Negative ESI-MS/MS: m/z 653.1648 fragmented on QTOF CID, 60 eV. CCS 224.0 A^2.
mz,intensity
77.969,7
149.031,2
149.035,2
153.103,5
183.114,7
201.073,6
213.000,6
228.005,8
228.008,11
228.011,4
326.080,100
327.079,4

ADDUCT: [2M-H]-
NEUTRAL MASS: 327.0864
FORMULA: C11H16F3N3O3S
GROUPS: sulfonamide; pyrazole; trifluoromethyl
SMILES: CCC1OCCC1NS(=O)(=O)c1cn(C)nc1C(F)(F)F
